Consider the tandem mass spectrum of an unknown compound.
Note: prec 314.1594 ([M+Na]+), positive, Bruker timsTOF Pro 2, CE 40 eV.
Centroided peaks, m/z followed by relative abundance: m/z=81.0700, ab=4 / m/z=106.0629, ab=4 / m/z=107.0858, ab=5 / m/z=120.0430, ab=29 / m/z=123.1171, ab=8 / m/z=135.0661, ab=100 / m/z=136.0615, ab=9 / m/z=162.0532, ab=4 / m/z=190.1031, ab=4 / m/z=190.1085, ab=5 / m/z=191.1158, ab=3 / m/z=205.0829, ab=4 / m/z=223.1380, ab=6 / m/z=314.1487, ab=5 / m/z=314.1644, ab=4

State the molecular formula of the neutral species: C14H21N5O2. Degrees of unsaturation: 7. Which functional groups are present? amide; lactam; pyrrolidine. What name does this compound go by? 1-{2-oxo-2-[(2S)-2-[(1H-1,2,3-triazol-1-yl)methyl]pyrrolidin-1-yl]ethyl}piperidin-2-one. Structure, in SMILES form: O=C1CCCCN1CC(=O)N1CCCC1Cn1ccnn1.
